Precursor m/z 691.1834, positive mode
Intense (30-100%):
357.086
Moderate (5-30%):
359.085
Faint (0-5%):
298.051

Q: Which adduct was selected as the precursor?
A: [2M+Na]+
Q: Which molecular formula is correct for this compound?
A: C14H17F3N2O2S
Q: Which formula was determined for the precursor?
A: C28H34F6N4NaO4S2+
Q: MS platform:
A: Bruker timsTOF Pro 2
Q: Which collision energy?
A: 60 eV
Q: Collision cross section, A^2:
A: 247.8
